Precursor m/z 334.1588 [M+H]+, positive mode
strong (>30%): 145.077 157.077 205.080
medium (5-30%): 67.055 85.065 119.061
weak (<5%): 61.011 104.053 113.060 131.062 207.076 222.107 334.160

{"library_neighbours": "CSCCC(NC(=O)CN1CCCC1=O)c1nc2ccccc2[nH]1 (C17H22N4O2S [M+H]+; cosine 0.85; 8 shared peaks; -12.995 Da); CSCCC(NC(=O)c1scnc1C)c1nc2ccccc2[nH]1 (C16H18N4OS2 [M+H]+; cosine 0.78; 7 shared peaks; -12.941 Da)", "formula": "C17H23N3O2S", "smiles": "CSCCC(NC(=O)C1CCOCC1)c1nc2ccccc2[nH]1", "instrument": "Bruker timsTOF Pro 2", "collision_energy": "40 eV", "ccs": "181.7"}
